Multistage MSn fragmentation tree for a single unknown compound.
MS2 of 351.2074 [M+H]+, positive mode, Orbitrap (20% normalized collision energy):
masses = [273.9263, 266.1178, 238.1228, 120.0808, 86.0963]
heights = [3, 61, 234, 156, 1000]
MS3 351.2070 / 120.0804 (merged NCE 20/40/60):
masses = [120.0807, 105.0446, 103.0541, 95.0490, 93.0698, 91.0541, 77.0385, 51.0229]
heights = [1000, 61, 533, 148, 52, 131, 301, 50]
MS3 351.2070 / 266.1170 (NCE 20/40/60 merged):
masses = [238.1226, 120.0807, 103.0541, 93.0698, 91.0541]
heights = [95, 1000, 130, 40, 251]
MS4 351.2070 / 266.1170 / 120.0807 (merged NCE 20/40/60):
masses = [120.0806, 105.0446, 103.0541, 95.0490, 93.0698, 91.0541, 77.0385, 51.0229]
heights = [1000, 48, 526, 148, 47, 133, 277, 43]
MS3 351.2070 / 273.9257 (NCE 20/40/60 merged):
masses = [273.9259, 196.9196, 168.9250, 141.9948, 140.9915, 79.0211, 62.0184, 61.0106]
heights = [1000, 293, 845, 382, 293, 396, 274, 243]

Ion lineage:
C22H27N2O2+, minus C14H17NO2 gives C8H10N+
C22H27N2O2+, minus C5H11N gives C17H16NO2+, minus C9H6O2 gives C8H10N+
Which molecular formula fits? C22H26N2O2. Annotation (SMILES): O=C(Cc1ccccc1)NC(Cc1ccccc1)C(=O)N1CCCCC1.
